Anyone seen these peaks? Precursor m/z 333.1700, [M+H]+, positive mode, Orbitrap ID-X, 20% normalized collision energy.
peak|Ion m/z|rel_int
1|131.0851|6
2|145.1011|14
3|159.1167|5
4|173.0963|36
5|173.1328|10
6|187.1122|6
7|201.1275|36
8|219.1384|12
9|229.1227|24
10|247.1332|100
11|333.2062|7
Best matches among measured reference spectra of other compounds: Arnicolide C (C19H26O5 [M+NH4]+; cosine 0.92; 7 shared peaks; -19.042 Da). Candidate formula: C19H24O5. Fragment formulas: 247.1332 C15H19O3+, 229.1227 C15H17O2+, 201.1275 C14H17O+, 173.0963 C12H13O+, 145.1011 C11H13+.
